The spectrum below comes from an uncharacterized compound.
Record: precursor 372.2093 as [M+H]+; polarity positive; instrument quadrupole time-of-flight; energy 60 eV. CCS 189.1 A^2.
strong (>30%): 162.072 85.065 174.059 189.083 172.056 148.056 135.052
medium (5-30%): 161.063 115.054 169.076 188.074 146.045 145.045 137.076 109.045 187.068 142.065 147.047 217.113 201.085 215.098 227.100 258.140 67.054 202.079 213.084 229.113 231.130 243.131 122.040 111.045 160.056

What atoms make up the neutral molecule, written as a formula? C21H26FN3O2
Structure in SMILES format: CC1CCOC1C(=O)N1Cc2cnn(-c3ccc(F)cc3)c2CC(C)(C)C1
